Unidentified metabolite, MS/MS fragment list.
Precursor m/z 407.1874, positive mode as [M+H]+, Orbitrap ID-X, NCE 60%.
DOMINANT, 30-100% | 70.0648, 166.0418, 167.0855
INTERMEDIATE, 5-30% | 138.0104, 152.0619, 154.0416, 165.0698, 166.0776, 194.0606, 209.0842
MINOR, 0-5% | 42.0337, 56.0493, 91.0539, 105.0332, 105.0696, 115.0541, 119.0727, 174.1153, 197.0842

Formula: C25H27ClN2O
Smiles: OC(CN1CCN(c2cccc(Cl)c2)CC1)C(c1ccccc1)c1ccccc1
